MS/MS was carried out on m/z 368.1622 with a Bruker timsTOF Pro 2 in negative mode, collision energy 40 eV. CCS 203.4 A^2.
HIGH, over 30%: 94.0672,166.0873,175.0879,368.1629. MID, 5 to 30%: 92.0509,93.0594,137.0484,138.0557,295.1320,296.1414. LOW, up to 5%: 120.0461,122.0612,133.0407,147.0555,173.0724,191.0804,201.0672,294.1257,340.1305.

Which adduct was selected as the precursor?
[M-H]-
What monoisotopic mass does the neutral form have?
369.1689
Best-fit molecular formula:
C20H23N3O4
Can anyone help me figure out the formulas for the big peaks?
296.1414 C17H18N3O2-, 175.0879 C10H11N2O-, 166.0873 C9H12NO2-, 138.0557 C7H8NO2-, 137.0484 C7H7NO2-, 94.0672 C6H8N-, 93.0594 C6H7N-, 92.0509 C6H6N-
Enter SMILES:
CCOC(=O)c1c(C)[nH]c(C(=O)Nc2ccc(N3CCCC3=O)cc2)c1C
